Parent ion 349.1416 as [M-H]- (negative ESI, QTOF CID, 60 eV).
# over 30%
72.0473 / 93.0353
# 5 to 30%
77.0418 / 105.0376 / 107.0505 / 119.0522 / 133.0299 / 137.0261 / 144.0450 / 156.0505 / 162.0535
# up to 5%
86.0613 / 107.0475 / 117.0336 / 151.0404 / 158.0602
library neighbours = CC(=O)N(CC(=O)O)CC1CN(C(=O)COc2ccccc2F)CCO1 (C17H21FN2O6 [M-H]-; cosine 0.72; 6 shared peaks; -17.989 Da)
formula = C17H22N2O6
smiles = COc1ccccc1C(=O)N1CCOC(CN(CC(=O)O)C(C)=O)C1
